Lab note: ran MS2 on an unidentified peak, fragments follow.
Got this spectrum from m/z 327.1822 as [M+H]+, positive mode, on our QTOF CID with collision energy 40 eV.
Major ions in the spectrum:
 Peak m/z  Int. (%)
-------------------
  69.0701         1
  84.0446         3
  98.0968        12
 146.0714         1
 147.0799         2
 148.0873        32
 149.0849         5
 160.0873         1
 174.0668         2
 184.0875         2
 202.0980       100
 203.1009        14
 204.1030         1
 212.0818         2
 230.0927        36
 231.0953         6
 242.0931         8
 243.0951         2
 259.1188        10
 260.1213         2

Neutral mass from [M+H]+: 327.1822 - 1.0073 = 326.1749 Da.
Taking C18H22N4O2 from the 33 candidates at 10 ppm (+2.0 ppm error, RDBE 10).
With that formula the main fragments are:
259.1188 C13H15N4O2+, loss of C5H8
242.0931 C13H12N3O2+, loss of C5H11N
230.0927 C12H12N3O2+, loss of C6H11N
202.0980 C11H12N3O+, loss of C7H11NO
148.0873 C8H10N3+, loss of C10H13NO2
98.0968 C6H12N+, loss of C12H11N3O2
84.0446 C4H6NO+, loss of C14H17N3O
Fragment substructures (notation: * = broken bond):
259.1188 *N1CC(C(=O)Nc2ccc3[nH]c(C)nc3c2)CC1=O
242.0931 *CC(CC(*)=O)C(=O)Nc1ccc2[nH]c(C)nc2c1
230.0927 *C(=O)CC(*)C(=O)Nc1ccc2[nH]c(C)nc2c1
148.0873 *Nc1ccc2[nH]c(C)nc2c1
Pretty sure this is Cc1nc2cc(NC(=O)C3CC(=O)N(C4CCCC4)C3)ccc2[nH]1 - formula checks out as C18H22N4O2.
